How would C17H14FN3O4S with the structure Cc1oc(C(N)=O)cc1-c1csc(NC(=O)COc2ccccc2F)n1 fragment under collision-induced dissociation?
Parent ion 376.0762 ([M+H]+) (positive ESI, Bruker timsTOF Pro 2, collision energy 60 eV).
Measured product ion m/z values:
# Large
151.0330 150.0260 95.0293 97.0449 179.0276 77.0387 177.0123 111.0268 178.0201 109.0112 137.0062 163.0334
CCS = 191.1
